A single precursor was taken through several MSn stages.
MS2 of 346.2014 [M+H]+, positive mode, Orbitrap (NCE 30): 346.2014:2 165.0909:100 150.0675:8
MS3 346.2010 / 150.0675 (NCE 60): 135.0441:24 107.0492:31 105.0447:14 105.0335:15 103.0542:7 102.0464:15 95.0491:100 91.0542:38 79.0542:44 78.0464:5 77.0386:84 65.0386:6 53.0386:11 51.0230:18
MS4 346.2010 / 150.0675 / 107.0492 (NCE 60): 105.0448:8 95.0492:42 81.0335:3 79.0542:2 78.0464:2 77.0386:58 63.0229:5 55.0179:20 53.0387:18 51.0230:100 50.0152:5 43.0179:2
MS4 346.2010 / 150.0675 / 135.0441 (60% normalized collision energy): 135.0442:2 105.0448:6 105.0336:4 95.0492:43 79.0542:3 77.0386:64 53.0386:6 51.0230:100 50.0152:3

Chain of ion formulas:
C20H28NO4+, minus C11H18NO2 gives C9H10O2+, minus C2H3O gives C7H7O+
C20H28NO4+, minus C11H18NO2 gives C9H10O2+, minus CH3 gives C8H7O2+
What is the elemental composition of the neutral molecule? C20H27NO4. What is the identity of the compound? Bevantolol. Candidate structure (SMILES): COc1ccc(CCNCC(O)COc2cccc(C)c2)cc1OC.
